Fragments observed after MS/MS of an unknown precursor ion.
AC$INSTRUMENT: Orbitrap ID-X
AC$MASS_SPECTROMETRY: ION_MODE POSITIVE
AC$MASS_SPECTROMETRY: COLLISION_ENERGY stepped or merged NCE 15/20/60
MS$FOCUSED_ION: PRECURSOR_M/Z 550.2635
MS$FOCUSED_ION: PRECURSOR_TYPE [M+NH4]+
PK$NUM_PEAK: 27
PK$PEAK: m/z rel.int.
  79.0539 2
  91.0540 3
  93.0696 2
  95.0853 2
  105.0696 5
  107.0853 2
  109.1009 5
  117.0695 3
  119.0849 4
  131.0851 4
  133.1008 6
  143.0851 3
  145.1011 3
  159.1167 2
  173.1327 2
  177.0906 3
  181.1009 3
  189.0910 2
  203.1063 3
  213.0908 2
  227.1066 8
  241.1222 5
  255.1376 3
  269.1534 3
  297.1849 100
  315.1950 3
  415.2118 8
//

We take [M+NH4]+, so the intact neutral weighs 550.2635 - 18.0338 = 532.2297 Da.
Tolerance 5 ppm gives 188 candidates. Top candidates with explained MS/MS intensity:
C25H28N10O4 +0.3 ppm, 100%
C29H37FO6S +0.4 ppm, 100%
C25H34ClFN8S -0.6 ppm, 100%
C28H36O10 -2.2 ppm, 100%
Parsimony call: C28H36O10 (-2.2 ppm, RDBE 11) beats C25H28N10O4, which covers the fragments equally but needs more heteroatom kinds.
Fragment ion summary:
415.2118 C24H31O6+, loss of C4H9NO4
297.1849 C20H25O2+, loss of C8H15NO8
227.1066 C15H15O2+, loss of C13H25NO8
133.1008 C10H13+, loss of C18H27NO10
105.0696 C8H9+, loss of C20H31NO10
Bond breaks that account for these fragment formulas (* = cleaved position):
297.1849 *CC1(C)C(*)CCC2(C)C(C=CC3=CCOC3=O)C(=C)CCC12
227.1066 *CC1(C)C(*)CCC(=C)C1C=CC1=CCOC1=O
Spectrum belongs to Dehydroandrographolide succinate (C28H36O10); structure given as C=C1CCC2C(C)(COC(=O)CCC(=O)O)C(OC(=O)CCC(=O)O)CCC2(C)C1C=CC1=CCOC1=O.
Molecule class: Lipids and lipid-like molecules > Prenol lipids > Terpene lactones
